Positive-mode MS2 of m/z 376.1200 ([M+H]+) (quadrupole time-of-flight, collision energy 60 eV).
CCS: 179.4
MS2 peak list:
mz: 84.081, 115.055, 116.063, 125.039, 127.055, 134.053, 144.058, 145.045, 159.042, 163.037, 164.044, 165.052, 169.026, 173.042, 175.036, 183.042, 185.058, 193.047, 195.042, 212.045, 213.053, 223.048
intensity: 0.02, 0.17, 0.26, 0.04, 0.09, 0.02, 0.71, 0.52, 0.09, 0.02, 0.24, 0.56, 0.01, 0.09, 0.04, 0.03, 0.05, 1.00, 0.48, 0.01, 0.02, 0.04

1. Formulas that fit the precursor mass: C11H16F2N9O2P (-1.4 ppm), C17H20F3NO3S (+3.0 ppm), C9H19ClF5N5O3 (+8.2 ppm), C15H14FN7O4 (+9.6 ppm); 106 CHNOPSFCl formulas within 10 ppm
2. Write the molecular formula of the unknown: C17H20F3NO3S
3. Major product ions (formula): 195.042 C11H6F3+, 164.044 C10H6F2+, 159.042 C8H6F3+, 116.063 C9H8+, 115.055 C9H7+
4. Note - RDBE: 7
5. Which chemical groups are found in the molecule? amide; sulfone; benzene ring; trifluoromethyl
6. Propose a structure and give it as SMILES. CCN(C(=O)C1CC1c1ccccc1C(F)(F)F)C1CCS(=O)(=O)C1
